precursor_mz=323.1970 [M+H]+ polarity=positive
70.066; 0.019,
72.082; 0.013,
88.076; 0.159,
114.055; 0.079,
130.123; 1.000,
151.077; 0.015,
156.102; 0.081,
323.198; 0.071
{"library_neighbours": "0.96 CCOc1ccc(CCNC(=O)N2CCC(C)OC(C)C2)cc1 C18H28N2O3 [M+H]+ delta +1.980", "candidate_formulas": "C17H32ClFS (0.0 ppm), C17H26N2O4 (+1.4 ppm), C20H25F3 (-3.5 ppm); 24 CHNOPSFCl formulas within 10 ppm", "formula": "C17H26N2O4", "fragments": "156.102 C8H14NO2+, 130.123 C7H16NO+, 88.076 C4H10NO+", "smiles": "O(C)c1cc(CCNC(=O)N2CCC(C)OC(C)C2)ccc1O", "instrument": "Bruker timsTOF Pro 2", "collision_energy": "20 eV", "ccs": "175.1"}
